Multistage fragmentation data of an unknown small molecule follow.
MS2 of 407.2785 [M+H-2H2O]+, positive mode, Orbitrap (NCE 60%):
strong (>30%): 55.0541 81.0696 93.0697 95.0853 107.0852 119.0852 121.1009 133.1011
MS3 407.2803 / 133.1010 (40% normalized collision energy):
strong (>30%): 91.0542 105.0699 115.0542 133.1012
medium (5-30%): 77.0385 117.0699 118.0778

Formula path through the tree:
C24H39O5+, minus C14H26O5 gives C10H13+
{"formula": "C24H42O7", "class": "Diterpenoids", "smiles": "CC(CCOC(=O)CCC(=O)O)CCC1(C)C(C)CCC2(C)C1CC(O)C(O)C2(C)O"}
